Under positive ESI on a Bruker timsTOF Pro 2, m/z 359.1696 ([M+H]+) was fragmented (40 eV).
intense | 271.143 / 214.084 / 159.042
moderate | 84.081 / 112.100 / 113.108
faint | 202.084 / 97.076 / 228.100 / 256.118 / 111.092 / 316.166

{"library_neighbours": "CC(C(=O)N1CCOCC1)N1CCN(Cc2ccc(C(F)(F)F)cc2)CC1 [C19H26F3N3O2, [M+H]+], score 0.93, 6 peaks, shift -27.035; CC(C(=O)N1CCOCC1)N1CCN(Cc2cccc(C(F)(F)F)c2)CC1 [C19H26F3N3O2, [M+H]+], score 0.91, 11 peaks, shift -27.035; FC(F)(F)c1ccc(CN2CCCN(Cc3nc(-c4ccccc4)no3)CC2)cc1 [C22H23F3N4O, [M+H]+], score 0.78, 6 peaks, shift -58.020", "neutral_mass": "358.1617", "formula": "C16H21F3N4O2", "precursor_ion": "C16H22F3N4O2+", "fragments": "271.143 C14H18F3N2+, 214.084 C11H11F3N+, 202.084 C10H11F3N+, 159.042 C8H6F3+, 113.108 C6H13N2+, 112.100 C6H12N2+, 97.076 C5H9N2+, 84.081 C5H10N+", "groups": "amide; imide; tertiary amine; urea; benzene ring; piperazine; trifluoromethyl", "smiles": "CC(C(=O)NC(N)=O)N1CCN(Cc2ccc(C(F)(F)F)cc2)CC1", "name": "[2-(4-{[4-(trifluoromethyl)phenyl]methyl}piperazin-1-yl)propanoyl]urea"}
